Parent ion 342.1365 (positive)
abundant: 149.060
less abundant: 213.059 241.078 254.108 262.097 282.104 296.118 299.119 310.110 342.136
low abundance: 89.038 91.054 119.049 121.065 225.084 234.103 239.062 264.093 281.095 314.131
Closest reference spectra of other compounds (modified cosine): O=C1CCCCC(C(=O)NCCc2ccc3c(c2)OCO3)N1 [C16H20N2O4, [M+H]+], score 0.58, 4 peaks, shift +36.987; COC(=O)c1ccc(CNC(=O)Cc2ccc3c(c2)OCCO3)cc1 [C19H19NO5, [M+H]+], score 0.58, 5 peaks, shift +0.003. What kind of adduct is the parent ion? [M+H]+. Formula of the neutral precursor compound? C17H16FN5O2. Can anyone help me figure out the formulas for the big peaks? 310.110 C16H13FN5O+; 149.060 C9H9O2+; 121.065 C8H9O+. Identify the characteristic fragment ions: 91.054 = benzyl/tropylium. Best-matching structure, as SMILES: COCc1cccc(C(=O)Nc2cc(-n3nnnc3C)ccc2F)c1. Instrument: Bruker timsTOF Pro 2. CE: 20 eV. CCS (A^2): 190.2.
